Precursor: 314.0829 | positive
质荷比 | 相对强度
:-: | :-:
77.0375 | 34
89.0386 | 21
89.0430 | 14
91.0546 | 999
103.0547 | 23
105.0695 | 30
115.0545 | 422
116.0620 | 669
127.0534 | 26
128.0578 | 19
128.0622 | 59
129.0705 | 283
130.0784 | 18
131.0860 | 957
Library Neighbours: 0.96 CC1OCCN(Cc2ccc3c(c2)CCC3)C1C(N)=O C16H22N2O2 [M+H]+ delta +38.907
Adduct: [M+Na]+
Formula: C15H17NO3S
Diagnostic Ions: 91.0546 = benzyl/tropylium, 77.0375 = phenyl
Groups: sulfone, benzene ring
Smiles: Cc1cc(CS(=O)(=O)Cc2ccc3c(c2)CCC3)no1
Instrument: Bruker timsTOF Pro 2
Collision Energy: 60 eV
Ccs: 247.0
